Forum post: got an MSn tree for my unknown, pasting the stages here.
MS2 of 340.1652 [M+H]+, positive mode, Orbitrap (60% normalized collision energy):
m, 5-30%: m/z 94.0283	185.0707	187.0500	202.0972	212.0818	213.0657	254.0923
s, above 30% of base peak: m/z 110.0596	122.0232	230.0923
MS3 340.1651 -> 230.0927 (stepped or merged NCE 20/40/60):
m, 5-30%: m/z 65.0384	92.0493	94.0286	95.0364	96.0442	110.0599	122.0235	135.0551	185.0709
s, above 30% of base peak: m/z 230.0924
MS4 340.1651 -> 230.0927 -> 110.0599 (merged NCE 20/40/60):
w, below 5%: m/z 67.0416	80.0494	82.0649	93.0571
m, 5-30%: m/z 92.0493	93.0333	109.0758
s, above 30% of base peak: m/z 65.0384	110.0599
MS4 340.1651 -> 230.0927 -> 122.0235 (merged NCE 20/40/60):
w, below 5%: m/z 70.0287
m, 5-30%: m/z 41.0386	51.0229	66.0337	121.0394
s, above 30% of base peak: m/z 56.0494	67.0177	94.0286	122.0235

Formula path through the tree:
C19H22N3O3+ -(C7H10O)-> C12H12N3O2+ -(C6H8N2)-> C6H4NO2+
Formula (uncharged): C19H21N3O3
Structure, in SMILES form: CC(=O)Nc1cccc(NC(=O)c2ccnc(OC3CCCC3)c2)c1
